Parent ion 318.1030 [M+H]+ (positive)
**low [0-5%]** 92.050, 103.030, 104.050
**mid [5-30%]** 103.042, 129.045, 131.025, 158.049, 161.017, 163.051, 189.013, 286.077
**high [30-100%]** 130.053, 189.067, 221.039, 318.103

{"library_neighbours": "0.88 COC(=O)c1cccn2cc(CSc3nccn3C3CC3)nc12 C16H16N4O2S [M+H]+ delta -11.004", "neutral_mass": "317.0946", "candidate_formulas": "C14H15N5O2S (+3.4 ppm), C13H17ClF5N (-3.9 ppm), C17H17FNO2P (-7.5 ppm), C19H15N3S (-9.3 ppm); 55 CHNOPSFCl formulas within 10 ppm", "formula": "C14H15N5O2S", "fragments": "286.077 C13H12N5OS+, 221.039 C10H9N2O2S+, 189.067 C10H9N2O2+, 189.013 C9H5N2OS+, 163.051 C8H7N2O2+, 131.025 C7H3N2O+, 130.053 C8H6N2+, 129.045 C8H5N2+", "smiles": "CCc1nnc(SCc2cn3cccc(C(=O)OC)c3n2)[nH]1", "instrument": "Bruker timsTOF Pro 2", "collision_energy": "stepped 20/40/60 eV", "ccs": "168.7"}
